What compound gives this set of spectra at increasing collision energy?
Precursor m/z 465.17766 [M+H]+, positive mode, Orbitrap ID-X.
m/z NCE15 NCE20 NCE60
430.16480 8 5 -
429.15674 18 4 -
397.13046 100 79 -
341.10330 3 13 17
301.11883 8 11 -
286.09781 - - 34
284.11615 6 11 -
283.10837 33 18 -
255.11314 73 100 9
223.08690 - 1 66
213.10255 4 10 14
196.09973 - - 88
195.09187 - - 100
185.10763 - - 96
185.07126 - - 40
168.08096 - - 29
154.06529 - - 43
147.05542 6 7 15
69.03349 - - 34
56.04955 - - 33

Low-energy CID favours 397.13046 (C23H17N4O3+), whereas high-energy CID favours 195.09187 (C13H11N2+).
Q: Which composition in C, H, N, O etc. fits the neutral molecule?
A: C24H24N4O6
Q: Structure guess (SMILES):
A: COC(=O)C(CC1(O)c2ccccc2N2C(=O)C(C)(C)N(O)C21)n1cnc2ccccc2c1=O
Q: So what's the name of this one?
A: Tryptoquivaline R
